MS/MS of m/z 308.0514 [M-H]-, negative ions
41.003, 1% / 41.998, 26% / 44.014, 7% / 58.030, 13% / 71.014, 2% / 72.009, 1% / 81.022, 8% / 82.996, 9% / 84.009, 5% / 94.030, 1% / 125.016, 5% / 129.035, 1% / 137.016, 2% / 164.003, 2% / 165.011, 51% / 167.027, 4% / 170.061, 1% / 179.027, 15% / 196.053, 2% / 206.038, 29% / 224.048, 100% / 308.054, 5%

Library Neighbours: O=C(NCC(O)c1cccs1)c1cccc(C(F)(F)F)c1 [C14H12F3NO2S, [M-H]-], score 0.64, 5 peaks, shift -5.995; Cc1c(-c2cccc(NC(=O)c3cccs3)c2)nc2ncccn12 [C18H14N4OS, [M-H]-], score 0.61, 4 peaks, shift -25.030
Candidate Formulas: C15H16ClNO2S (-1.1 ppm), C10H16ClF4NOS (+3.1 ppm), C16H8F5N (+3.2 ppm), C8H7F4N7O2 (-3.4 ppm); 34 CHNOPSFCl formulas within 5 ppm
Formula: C15H16ClNO2S
Smiles: O=C(CCc1cccc(Cl)c1)NCC(O)c1cccs1
Instrument: Orbitrap ID-X, MSn scans merged into one pseudo-MS2
Collision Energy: stepped or merged NCE 15/20/30/40/60
